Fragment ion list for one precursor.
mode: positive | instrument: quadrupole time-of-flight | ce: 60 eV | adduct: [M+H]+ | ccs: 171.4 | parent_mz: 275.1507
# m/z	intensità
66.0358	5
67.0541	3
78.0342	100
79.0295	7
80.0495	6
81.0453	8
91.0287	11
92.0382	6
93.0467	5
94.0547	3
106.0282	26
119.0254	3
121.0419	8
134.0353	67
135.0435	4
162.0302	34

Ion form [M+H]+; neutral M computed as 275.1507 - 1.0073 = 274.1434.
Got 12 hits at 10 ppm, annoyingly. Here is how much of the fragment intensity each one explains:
C14H18N4O2 +1.6 ppm, 93%
C11H19FN4O3 -2.5 ppm, 52%
C12H23N2O3P -4.4 ppm, 84%
C9H19ClN8 +4.8 ppm, 82%
C13H23ClN2O2 -5.0 ppm, 25%
In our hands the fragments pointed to C14H18N4O2: +1.6 ppm, RDBE 8.
Peak-by-peak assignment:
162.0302 C7H4N3O2+, loss of C7H15N
134.0353 C6H4N3O+, loss of C8H15NO
119.0254 C6H3N2O+, loss of C8H16N2O
80.0495 C5H6N+, loss of C9H13N3O2
78.0342 C5H4N+, loss of C9H15N3O2
67.0541 C5H7+, loss of C9H12N4O2
66.0358 C4H4N+, loss of C10H15N3O2
So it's O=C(NCC1CCCCC1)c1ccc2n[nH]c(=O)n2c1, which fits C14H18N4O2.
